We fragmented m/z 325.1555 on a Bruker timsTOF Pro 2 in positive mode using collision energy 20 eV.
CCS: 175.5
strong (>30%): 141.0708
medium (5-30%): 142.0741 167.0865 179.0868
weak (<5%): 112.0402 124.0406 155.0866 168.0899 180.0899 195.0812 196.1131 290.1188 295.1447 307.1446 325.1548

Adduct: [M+H]+
Candidate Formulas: C10H22FN6O3P (+2.2 ppm), C19H20N2O3 (+2.6 ppm), C17H22F2N2S (+3.2 ppm), C14H21ClN6O (+5.2 ppm), C12H25FN4OS2 (+8.8 ppm); 43 CHNOPSFCl formulas within 10 ppm
Formula: C19H20N2O3
Fragments: 196.1131 C14H14N+; 179.0868 C14H11+; 167.0865 C13H11+; 141.0708 C11H9+
Groups: amide, benzene ring
Smiles: NC(=O)C1(C(=O)N2CC(OCc3cccc4ccccc34)C2)CC1
